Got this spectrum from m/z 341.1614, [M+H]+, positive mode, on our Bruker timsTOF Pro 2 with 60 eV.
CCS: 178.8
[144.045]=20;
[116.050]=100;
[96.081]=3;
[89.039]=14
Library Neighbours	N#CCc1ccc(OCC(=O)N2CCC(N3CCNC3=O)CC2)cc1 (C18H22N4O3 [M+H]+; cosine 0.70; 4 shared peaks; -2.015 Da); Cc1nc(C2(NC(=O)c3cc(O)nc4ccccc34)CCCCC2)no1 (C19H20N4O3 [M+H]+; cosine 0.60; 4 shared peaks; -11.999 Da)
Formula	C18H20N4O3
Fragments	144.045 C9H6NO+, 116.050 C8H6N+
Smiles	Cc1noc(CC2(O)CCCN(C(=O)c3cccc4cc[nH]c34)C2)n1
